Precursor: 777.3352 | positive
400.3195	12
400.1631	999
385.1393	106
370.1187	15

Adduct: [2M+Na]+
Formula: C22H23N3O3
Precursor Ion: C44H46N6NaO6+
Fragments: 400.1631 C22H23N3NaO3+
Smiles: C(=O)(NCC1CC1)c1cn(-c2ccccc2)nc1-c1cc(OC)ccc1OC
Instrument: Bruker timsTOF Pro 2
Collision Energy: 60 eV
Ccs: 279.2
